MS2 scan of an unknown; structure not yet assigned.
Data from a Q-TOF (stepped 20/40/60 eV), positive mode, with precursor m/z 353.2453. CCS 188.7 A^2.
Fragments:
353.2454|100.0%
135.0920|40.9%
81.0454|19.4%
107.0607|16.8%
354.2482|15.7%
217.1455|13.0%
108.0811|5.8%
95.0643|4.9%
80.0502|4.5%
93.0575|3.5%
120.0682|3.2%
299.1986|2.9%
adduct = [M+H]+
formula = C20H28N6
smiles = c1cc(CN2CC(c3nc(C4CC4)n[nH]3)C(C3CC3)C2)n(CC2CC2)n1
